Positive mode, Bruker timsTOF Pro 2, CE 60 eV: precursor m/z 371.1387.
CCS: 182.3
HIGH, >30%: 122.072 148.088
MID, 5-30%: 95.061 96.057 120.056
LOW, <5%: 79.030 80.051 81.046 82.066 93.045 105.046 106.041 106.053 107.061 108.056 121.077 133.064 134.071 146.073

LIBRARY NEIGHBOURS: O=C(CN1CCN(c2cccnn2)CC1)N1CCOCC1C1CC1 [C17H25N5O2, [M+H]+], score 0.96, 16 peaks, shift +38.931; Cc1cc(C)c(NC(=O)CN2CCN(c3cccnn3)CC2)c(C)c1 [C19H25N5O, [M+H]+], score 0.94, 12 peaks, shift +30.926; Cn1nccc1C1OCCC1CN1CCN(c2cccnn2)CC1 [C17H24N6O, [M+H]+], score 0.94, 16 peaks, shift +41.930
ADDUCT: [M+H]+
FORMULA: C18H19ClN6O
FRAGMENTS: 120.056 C6H6N3+; 96.057 C4H6N3+; 95.061 C5H7N2+
SMILES: Clc1ccc(-c2noc(CCN3CCN(c4cccnn4)CC3)n2)cc1
